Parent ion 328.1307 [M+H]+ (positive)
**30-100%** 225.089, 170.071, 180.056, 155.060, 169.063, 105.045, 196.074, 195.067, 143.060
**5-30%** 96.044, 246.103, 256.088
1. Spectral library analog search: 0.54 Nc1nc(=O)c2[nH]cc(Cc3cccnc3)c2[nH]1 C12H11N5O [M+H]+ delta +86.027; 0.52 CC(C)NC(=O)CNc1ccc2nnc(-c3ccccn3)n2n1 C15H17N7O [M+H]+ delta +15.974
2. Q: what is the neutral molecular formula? C18H13N7
3. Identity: 5-(2-Phenyl-pyrazolo[1,5-a]pyridin-3-yl)-1H-pyrazolo[3,4-c]pyridazin-3-ylamine
4. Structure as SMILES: Nc1[nH]nc2nnc(-c3c(-c4ccccc4)nn4ccccc34)cc12
5. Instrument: Orbitrap ID-X
6. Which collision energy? NCE 60%
